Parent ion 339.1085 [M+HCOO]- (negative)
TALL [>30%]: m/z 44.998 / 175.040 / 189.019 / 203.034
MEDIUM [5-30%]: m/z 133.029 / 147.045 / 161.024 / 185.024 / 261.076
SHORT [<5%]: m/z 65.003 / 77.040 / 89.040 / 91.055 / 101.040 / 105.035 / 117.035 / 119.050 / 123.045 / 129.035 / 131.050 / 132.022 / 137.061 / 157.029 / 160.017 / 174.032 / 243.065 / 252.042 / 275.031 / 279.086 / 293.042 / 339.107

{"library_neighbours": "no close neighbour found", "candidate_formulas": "C15H18O6 (-0.1 ppm), C13H20F2O3S (+0.6 ppm), C8H18N6O4S (-2.5 ppm), C10H19ClN4O4 (+2.8 ppm), C16H19FO2S (+4.5 ppm); 18 CHNOPSFCl formulas within 5 ppm", "formula": "C15H18O6", "fragments": "261.076 C14H13O5-, 203.034 C11H7O4-, 189.019 C10H5O4-, 185.024 C11H5O3-, 175.040 C10H7O3-, 161.024 C9H5O3-, 147.045 C9H7O2-, 133.029 C8H5O2-", "class": "Phenylpropanoids and polyketides > Coumarins and derivatives", "np_class": "Shikimates and Phenylpropanoids > Coumarins > Simple coumarins", "smiles": "COc1cc2oc(=O)ccc2cc1C(O)C(O)C(C)(C)O", "name": "Angelitriol", "instrument": "Orbitrap ID-X, MSn scans merged into one pseudo-MS2", "collision_energy": "stepped or merged NCE 15/20/40/60"}
